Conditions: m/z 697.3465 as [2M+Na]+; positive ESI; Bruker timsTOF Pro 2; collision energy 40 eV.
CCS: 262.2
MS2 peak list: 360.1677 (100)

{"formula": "C20H23N3O2"}
